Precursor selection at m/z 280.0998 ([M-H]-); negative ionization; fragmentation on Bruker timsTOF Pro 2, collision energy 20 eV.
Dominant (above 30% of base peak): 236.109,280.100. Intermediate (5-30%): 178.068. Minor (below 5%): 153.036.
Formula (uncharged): C14H16FNO4. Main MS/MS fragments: 236.109 C13H15FNO2-, 178.068 C10H9FNO-. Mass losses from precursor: CO2 (carbon dioxide) to 236.109. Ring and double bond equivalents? 7. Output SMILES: Cc1cc(C(=O)N2CCOCC2CC(=O)O)ccc1F.
